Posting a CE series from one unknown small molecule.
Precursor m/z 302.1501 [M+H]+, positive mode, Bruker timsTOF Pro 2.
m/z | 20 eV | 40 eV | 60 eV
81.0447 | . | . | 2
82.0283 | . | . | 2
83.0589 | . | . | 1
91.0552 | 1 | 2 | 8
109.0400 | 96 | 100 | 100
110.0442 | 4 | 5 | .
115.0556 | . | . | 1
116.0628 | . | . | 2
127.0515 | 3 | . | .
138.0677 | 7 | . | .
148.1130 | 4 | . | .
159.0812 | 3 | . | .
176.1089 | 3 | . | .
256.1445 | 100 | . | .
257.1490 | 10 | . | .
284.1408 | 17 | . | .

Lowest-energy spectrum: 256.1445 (C15H18N3O+) on top. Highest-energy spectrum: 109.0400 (C5H5N2O+) on top.
FORMULA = C16H19N3O3
SMILES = CCC(CNC(=O)c1cnn(C)c1)(C(=O)O)c1ccccc1
